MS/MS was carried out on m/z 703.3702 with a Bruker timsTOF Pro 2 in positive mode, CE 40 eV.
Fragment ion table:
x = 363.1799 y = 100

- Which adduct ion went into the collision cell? [2M+Na]+
- What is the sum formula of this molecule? C19H24N4O2
